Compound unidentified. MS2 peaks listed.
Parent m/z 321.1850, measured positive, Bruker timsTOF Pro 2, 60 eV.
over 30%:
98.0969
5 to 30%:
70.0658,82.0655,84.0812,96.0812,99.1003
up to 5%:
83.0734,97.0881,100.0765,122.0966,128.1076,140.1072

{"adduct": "[M+H]+", "formula": "C14H28N2O4S", "smiles": "CCOCC(O)CN1CCC(S(=O)(=O)N2CCCC2)CC1"}
